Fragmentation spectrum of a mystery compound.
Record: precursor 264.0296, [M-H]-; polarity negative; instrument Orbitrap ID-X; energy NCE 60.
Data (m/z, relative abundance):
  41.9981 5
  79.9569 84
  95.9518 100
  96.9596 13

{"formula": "C7H11N3O6S", "smiles": "NC(=O)C1CCC2CN1C(=O)N2OS(=O)(=O)O", "name": "Avibactam"}
